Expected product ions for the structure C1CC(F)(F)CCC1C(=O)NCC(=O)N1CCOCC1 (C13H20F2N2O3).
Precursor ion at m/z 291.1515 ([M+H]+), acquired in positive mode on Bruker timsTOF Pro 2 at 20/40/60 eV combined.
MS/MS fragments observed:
High (30-100%): m/z 88.0762 [C4H10NO+], 99.0609 [C6H8F+]
Mid (5-30%): m/z 77.0392, 79.0548, 100.0762 [C5H10NO+], 119.0671 [C6H9F2+], 145.0974 [C6H13N2O2+], 147.0618 [C7H9F2O+], 176.0883 [C8H12F2NO+], 204.0835 [C9H12F2NO2+]
Low (0-5%): m/z 70.0654 [C4H8N+], 148.0941 [C7H12F2N+], 156.0822 [C8H11FNO+], 184.0778, 271.1454 [C13H20FN2O3+], 273.1415 [C13H19F2N2O2+], 291.1530 [C13H21F2N2O3+]
